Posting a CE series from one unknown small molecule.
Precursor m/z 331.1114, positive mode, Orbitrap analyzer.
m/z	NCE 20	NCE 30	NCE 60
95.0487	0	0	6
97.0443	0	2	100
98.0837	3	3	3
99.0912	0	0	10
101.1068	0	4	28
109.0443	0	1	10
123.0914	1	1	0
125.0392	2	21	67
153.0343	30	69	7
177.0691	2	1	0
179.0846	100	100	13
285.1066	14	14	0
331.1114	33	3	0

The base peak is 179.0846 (C6H15N2O2S+) when the collision energy is low and 97.0443 (C6H6F+) when it is high.
Question: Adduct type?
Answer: [M+H]+
Question: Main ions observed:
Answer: 285.1066 C13H18FN2O2S+; 179.0846 C6H15N2O2S+; 153.0343 C8H6FO2+; 125.0392 C7H6FO+; 101.1068 C5H13N2+; 99.0912 C5H11N2+; 97.0443 C6H6F+
Question: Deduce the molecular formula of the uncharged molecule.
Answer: C14H19FN2O4S
Question: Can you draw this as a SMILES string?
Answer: CS(=O)(=O)N1CCCN(C(C(=O)O)c2ccc(F)cc2)CC1
